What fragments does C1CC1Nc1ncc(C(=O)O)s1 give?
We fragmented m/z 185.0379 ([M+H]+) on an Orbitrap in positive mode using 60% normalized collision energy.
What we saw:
58.9948: 100
88.0213: 90
97.9932: 64 = C3H2N2S+
101.0167: 41 = C3H5N2S+
86.0057: 40 = C3H4NS+
100.0088: 37 = C3H4N2S+
41.0385: 37 = C3H5+
99.0135: 34
125.0166: 32 = C5H5N2S+
72.9979: 20
44.9792: 19
74.0057: 19
57.9870: 18
71.9900: 17
113.0167: 16 = C4H5N2S+
169.0067: 16 = C6H5N2O2S+
